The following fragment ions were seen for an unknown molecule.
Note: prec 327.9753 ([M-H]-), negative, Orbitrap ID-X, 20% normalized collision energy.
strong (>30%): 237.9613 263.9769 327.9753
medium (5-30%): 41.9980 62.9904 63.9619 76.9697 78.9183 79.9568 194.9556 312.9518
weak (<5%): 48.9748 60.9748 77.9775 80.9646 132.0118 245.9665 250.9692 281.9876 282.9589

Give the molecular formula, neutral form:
C11H12BrN3O2S
What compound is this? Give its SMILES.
C[S+]([O-])CCNC(=O)c1ccc2c(Br)cnn2c1
Best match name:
3-bromo-N-(2-methanesulfinylethyl)pyrazolo[1,5-a]pyridine-6-carboxamide
